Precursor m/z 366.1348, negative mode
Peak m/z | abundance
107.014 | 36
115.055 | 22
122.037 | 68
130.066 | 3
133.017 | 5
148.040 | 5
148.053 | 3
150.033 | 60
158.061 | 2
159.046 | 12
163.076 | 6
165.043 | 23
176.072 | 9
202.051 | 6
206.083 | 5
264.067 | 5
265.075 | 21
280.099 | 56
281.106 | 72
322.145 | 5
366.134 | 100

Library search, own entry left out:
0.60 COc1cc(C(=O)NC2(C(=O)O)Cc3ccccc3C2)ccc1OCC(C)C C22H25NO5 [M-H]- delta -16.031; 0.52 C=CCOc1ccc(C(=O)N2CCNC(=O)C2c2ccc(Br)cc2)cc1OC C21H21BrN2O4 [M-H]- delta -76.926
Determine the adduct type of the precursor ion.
[M-H]-
Formula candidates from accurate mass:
C21H21NO5 (+0.3 ppm), C22H25NS2 (-2.1 ppm), C13H23ClF5N3O (-7.9 ppm); 81 CHNOPSFCl formulas within 10 ppm
Anyone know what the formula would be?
C21H21NO5
Report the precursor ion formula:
C21H20NO5-
Resolved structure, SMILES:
C=CCOc1ccc(C(=O)NC2(C(=O)O)Cc3ccccc3C2)cc1OC
Instrument:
Bruker timsTOF Pro 2
CE:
stepped 20/40/60 eV
CCS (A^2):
200.5
